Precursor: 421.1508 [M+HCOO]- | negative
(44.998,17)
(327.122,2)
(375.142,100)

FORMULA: C20H24O7
CLASS: Lignans, neolignans and related compounds > Aryltetralin lignans > 9,9p-dihydroxyaryltetralin lignans
NP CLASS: Shikimates and Phenylpropanoids / Lignans / Arylnaphthalene and aryltetralin lignans
SMILES: COc1cc(C2c3cc(O)c(OC)cc3CC(O)(CO)C2CO)ccc1O
NAME: Cycloolivil
INSTRUMENT: Orbitrap ID-X
COLLISION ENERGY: NCE 20
